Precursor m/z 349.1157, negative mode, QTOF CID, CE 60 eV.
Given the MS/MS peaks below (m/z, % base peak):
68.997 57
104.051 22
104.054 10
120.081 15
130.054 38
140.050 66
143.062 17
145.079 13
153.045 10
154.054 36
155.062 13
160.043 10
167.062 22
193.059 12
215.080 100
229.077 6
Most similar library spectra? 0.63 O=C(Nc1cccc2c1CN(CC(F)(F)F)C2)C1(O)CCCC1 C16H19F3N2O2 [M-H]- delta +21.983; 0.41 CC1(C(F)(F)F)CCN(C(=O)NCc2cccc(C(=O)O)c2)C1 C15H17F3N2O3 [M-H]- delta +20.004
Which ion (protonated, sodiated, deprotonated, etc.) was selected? [M-H]-
Chemical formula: C18H17F3N2O2
Peak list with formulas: 215.080 C10H10F3N2-, 140.050 C10H6N-, 130.054 C8H6N2-, 104.051 C7H6N-, 68.997 CF3-
Translate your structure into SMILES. O=C(O)c1cccc(CNc2ccc3c(c2)CN(CC(F)(F)F)C3)c1
